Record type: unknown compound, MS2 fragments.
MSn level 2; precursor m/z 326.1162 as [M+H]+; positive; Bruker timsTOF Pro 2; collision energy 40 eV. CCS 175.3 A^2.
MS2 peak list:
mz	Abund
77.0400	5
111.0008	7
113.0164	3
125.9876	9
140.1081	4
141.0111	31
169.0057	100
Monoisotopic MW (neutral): 325.1081
Ion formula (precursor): C16H21ClNO4+
Fragmentation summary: 169.0057 C8H6ClO2+, 141.0111 C7H6ClO+, 125.9876 C6H3ClO+
Fragment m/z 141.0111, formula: C7H6ClO+
Neutral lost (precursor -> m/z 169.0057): C8H15NO2
Are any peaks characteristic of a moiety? 77.0400 = phenyl
Formula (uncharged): C16H20ClNO4
Hydrogen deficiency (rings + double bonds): 7
Moieties: carboxylic acid; amide; methoxy; benzene ring; piperidine; aryl chloride
Compound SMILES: COc1cc(C(=O)N2CCCCC2CCC(=O)O)ccc1Cl
